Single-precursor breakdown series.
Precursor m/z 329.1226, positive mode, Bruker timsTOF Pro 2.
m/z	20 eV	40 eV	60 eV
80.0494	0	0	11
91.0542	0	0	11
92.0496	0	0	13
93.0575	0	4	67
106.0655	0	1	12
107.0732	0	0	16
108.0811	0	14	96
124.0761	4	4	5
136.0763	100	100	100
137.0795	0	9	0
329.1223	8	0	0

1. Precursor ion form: [M+H]+
2. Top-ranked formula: C14H15F3N4O2
3. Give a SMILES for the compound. Cc1cc(C)c(CNC(=O)Cn2ccc(C(F)(F)F)n2)c(=O)[nH]1
